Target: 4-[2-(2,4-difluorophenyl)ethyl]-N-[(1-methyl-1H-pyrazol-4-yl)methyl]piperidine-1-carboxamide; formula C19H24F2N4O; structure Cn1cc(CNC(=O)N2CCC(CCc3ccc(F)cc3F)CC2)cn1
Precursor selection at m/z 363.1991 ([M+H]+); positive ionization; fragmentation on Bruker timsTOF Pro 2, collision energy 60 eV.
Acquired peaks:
    83.0602|45
    95.0606|55
    127.0356|100
    133.0461|2
    138.0666|10
    141.0513|3
    153.0511|8
    167.0664|3
